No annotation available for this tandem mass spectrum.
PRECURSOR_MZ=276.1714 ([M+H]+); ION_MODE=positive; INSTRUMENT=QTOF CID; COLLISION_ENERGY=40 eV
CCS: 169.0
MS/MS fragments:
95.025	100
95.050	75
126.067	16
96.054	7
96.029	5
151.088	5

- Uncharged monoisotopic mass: 275.1634
- The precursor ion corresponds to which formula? C15H22N3O2+
- Fragment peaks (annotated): 126.067 C5H8N3O+, 95.050 C6H7O+, 95.025 C4H3N2O+
- Can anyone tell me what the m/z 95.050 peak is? C6H7O+
- Proposed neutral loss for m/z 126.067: C10H14O
- Anyone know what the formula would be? C15H21N3O2
- What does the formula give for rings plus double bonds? 7
- Substructure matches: amide; furan; pyrazole
- Connectivity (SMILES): c1(C(=O)N(C)Cc2ccoc2C)cnn(C(C)(C)C)c1
